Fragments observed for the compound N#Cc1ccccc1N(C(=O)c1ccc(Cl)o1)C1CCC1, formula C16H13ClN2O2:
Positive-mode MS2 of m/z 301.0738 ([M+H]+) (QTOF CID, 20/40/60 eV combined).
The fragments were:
           Peak m/z  Relative intensity
            72.9849                  15
           128.9745                 100
           156.0791                  16
           184.0639                  13
           229.0171                  17
           247.0278                  45
           265.0979                  19
           301.0748                  18
